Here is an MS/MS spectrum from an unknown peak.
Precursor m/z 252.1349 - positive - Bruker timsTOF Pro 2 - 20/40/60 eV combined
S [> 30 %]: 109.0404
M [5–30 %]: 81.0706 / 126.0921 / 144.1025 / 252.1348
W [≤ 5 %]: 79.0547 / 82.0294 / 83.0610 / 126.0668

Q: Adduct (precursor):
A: [M+H]+
Q: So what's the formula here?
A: C12H17N3O3
Q: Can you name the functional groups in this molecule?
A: carboxylic acid, amide, pyrazole
Q: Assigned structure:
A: Cc1[nH]ncc1C(=O)NC1CCC(C(=O)O)CC1
Q: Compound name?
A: 4-(5-methyl-1H-pyrazole-4-amido)cyclohexane-1-carboxylic acid
